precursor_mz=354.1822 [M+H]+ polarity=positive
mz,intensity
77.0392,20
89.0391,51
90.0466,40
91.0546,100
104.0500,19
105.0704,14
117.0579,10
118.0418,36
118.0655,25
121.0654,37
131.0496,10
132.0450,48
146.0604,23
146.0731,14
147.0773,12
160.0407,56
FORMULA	C20H23N3O3
FRAGMENTS	160.0407 C9H6NO2+, 91.0546 C7H7+, 89.0391 C7H5+
DIAGNOSTIC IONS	91.0546 = benzyl/tropylium; 77.0392 = phenyl
SMILES	COc1ccc(C2CCN(C(=O)c3ccc(CNC(N)=O)cc3)C2)cc1
INSTRUMENT	Bruker timsTOF Pro 2
COLLISION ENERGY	60 eV
CCS	194.7
